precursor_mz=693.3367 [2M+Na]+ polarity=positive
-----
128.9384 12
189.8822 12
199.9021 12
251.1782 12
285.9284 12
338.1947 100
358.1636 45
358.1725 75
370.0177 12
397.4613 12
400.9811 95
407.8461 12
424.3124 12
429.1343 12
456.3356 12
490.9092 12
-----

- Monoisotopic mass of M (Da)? 335.1746
- What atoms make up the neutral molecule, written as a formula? C19H21N5O
- Instrument: Bruker timsTOF Pro 2
- CE: 60 eV
